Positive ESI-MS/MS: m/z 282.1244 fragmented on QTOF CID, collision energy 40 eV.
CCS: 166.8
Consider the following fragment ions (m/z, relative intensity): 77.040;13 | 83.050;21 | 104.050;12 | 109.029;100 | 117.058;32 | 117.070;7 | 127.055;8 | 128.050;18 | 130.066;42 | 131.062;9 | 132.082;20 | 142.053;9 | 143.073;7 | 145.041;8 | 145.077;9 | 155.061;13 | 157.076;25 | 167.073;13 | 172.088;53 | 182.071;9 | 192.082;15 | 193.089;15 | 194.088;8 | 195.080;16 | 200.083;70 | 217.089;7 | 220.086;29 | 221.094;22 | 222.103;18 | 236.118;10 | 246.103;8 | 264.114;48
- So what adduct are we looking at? [M+H]+
- What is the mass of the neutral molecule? 281.1164
- Annotated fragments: 264.114 C16H14N3O+; 220.086 C14H10N3+; 200.083 C11H10N3O+; 172.088 C10H10N3+; 109.029 C6H5O2+
- Which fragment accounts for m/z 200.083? C11H10N3O+
- Telltale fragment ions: 77.040 = phenyl
- What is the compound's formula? C16H15N3O2
- How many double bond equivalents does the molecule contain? 11
- Which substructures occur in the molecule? amide, benzene ring, furan, pyrazole
- Resolved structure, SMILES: Cc1ccc(C(=O)Nc2nn(-c3ccccc3)cc2C)o1
